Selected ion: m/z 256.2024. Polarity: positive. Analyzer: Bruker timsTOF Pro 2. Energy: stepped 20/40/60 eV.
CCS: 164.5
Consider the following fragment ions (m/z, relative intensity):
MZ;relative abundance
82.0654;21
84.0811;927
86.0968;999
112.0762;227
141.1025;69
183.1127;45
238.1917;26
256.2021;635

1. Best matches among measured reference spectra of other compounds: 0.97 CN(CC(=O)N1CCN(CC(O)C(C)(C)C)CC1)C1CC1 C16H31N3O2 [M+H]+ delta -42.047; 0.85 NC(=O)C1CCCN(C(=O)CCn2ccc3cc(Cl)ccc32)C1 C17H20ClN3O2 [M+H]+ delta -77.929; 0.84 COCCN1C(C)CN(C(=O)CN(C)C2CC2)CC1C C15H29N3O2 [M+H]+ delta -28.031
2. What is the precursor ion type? [M+H]+
3. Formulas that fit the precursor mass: C13H25N3O2 (+1.7 ppm)
4. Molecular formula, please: C13H25N3O2
5. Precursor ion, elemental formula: C13H26N3O2+
6. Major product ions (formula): 183.1127 C9H15N2O2+, 141.1025 C7H13N2O+, 112.0762 C6H10NO+, 86.0968 C5H12N+, 84.0811 C5H10N+
7. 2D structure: CC(O)CN1CCN(C(=O)CN(C)C2CC2)CC1
